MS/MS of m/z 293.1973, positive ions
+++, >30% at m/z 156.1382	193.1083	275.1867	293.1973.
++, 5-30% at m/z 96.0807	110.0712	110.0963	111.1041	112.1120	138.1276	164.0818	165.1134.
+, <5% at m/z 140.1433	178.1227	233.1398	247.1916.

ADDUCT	[M+H]+
FORMULA	C15H24N4O2
FRAGMENTS	275.1867 C15H23N4O+, 193.1083 C9H13N4O+, 156.1382 C9H18NO+
GROUPS	lactam; alcohol; tertiary amine; piperidine; pyrazole
SMILES	Cn1cc(N2CCC(N3CCC(O)C(C)(C)C3)C2=O)cn1
INSTRUMENT	Orbitrap ID-X
COLLISION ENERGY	30% (normalized)
